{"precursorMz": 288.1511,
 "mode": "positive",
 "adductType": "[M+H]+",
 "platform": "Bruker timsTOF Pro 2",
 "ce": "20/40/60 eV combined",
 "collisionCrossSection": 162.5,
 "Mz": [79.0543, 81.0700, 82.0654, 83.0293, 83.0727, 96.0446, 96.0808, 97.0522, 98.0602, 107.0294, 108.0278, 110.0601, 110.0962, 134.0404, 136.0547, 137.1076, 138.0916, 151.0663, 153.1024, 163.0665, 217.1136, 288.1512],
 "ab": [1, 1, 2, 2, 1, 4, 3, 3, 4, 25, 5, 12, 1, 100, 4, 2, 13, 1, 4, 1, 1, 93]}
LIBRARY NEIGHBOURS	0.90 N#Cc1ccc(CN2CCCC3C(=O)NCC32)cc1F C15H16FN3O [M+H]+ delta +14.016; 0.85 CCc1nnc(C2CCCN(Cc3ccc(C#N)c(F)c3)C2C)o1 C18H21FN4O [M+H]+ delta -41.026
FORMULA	C16H18FN3O
FRAGMENTS	153.1024 C8H13N2O+; 138.0916 C8H12NO+; 136.0547 C8H7FN+; 134.0404 C8H5FN+; 110.0601 C6H8NO+; 107.0294 C7H4F+; 98.0602 C5H8NO+; 96.0446 C5H6NO+
SMILES	CN1CC2C(CCCN2Cc2ccc(F)cc2C#N)C1=O
